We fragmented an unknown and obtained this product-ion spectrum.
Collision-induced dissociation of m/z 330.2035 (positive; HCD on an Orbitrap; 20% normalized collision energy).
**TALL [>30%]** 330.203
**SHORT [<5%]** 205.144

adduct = [M+H]+
formula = C16H23N7O
smiles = CN(C)c1cc(N2CCCC(NC(=O)c3ccnn3C)C2)ncn1
name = N-{1-[6-(DIMETHYLAMINO)PYRIMIDIN-4-YL]PIPERIDIN-3-YL}-1-METHYL-1H-PYRAZOLE-5-CARBOXAMIDE
